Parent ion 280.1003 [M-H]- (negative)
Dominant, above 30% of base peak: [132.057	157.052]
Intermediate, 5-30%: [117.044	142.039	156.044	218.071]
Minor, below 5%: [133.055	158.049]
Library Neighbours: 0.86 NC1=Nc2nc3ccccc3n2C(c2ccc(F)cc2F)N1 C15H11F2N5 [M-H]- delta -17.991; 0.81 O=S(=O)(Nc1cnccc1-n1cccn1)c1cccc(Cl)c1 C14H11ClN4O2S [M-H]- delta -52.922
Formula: C15H12FN5
Fragments: 218.071 C14H8N3-, 157.052 C8H5N4-, 156.044 C8H4N4-, 142.039 C8H4N3-, 117.044 C7H5N2-
Smiles: NC1=Nc2nc3ccccc3n2C(c2ccccc2F)N1
Instrument: Bruker timsTOF Pro 2
Collision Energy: 60 eV
Ccs: 161.8
